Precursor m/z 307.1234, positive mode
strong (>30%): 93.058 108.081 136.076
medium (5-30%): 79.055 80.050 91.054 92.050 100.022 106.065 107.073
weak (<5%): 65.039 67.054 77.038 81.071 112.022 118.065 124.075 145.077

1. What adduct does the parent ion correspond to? [M+H]+
2. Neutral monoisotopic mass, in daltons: 306.1150
3. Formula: C14H18N4O2S
4. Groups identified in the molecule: urea, pyridine, thiazole
5. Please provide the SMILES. Cc1cc(C)c(CNC(=O)NCc2cnc(C)s2)c(=O)[nH]1
6. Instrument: Bruker timsTOF Pro 2
7. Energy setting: 60 eV
8. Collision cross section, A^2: 170.1
